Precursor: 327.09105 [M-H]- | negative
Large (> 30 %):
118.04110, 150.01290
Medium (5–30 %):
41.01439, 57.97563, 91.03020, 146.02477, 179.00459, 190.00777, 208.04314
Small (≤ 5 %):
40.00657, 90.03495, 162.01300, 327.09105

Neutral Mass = 328.0994
Formula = C16H16N4O2S
Precursor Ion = C16H15N4O2S-
Rdbe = 11
Smiles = CCOc1ccc(NC(=O)CSc2nnc3ccccn23)cc1
Instrument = Orbitrap ID-X, MSn scans merged into one pseudo-MS2
Collision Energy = stepped or merged NCE 20/30/40/60
